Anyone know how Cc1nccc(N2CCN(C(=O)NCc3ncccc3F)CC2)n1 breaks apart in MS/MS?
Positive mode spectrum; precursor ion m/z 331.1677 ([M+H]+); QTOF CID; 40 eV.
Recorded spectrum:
70.065:2[C4H8N+] 83.029:3 93.045:5[C5H5N2+] 95.061:4[C5H7N2+] 109.076:4[C6H9N2+] 110.040:100[C6H5FN+] 136.088:43 153.047:38[C7H6FN2O+] 162.103:18 163.100:10 179.130:48 205.109:11[C10H13N4O+]
